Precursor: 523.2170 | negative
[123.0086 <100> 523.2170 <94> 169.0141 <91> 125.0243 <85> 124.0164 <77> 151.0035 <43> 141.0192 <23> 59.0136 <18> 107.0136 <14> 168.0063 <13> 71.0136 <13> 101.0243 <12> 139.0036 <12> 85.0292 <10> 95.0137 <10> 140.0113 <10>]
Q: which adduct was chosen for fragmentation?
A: [M-H]-
Q: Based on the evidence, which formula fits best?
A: C26H36O11
Q: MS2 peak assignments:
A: 169.0141 C7H5O5-, 125.0243 C6H5O3-, 123.0086 C6H3O3-
Q: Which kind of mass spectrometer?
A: Orbitrap ID-X
Q: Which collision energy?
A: stepped or merged NCE 20/60
